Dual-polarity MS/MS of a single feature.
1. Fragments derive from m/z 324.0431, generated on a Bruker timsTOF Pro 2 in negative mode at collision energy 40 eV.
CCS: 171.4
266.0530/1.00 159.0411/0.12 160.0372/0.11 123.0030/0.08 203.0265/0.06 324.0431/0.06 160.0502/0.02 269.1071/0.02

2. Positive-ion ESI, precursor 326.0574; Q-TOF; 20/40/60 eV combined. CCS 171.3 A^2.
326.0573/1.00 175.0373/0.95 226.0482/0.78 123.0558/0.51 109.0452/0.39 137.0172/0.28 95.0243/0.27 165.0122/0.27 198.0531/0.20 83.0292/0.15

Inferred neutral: 325.0504 from 324.0431 as [M-H]-, 325.0501 from 326.0574 as [M+H]+
1. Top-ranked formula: C14H10F3N3OS
2. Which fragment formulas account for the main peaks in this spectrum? from the [M+H]+ precursor, 165.0122 C7H5N2OS+; 137.0172 C6H5N2S+; 109.0452 C7H6F+
3. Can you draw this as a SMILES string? O=c1cc(CNc2ccc(C(F)(F)F)cc2)nc2sccn12
